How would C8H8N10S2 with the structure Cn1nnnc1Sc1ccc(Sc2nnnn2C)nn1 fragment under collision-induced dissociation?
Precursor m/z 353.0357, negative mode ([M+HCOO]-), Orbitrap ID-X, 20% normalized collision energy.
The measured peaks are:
abundant (above 30% of base peak): 44.9976,115.0077
less abundant (5-30%): 168.0340
low abundance (below 5%): 42.0093,309.0450 [C8H9N10S2-]
